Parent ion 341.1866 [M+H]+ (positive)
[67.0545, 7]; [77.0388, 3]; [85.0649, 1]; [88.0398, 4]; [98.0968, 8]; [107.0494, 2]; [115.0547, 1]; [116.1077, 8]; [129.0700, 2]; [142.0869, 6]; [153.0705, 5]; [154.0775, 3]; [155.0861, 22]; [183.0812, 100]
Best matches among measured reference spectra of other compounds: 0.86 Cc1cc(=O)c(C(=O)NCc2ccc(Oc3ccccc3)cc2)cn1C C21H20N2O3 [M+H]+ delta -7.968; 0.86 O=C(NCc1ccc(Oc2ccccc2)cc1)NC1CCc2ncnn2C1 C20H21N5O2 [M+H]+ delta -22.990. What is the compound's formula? C20H24N2O3. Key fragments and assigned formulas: 183.0812 C13H11O+; 155.0861 C12H11+; 154.0775 C12H10+; 153.0705 C12H9+; 142.0869 C7H12NO2+; 116.1077 C6H14NO+; 98.0968 C6H12N+; 67.0545 C5H7+. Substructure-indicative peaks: 107.0494 = hydroxybenzyl, 77.0388 = phenyl. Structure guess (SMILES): CN(CC1CC(O)C1)C(=O)NCc1ccc(Oc2ccccc2)cc1. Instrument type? Bruker timsTOF Pro 2. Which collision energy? 40 eV. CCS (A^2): 190.6.
